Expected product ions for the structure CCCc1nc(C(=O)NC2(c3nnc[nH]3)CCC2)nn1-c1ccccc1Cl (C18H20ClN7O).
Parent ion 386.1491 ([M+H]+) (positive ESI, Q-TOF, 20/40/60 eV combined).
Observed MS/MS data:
**Dominant (> 30 %)** 386.149 265.086 248.059 151.006 122.072
**Intermediate (5–30 %)** 266.080 111.000 107.048 99.000 95.061 78.034
**Minor (≤ 5 %)** 139.006
